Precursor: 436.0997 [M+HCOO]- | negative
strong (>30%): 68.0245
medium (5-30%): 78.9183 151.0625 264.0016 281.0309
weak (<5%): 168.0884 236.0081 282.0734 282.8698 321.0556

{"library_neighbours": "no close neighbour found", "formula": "C17H22BrN5O", "diagnostic_ions": "78.9183 = bromide", "groups": "urea; benzene ring; aryl bromide", "smiles": "CC(Cn1cncn1)NC(=O)NC1CCCCc2cc(Br)ccc21", "instrument": "Bruker timsTOF Pro 2", "collision_energy": "40 eV", "ccs": "207.8"}
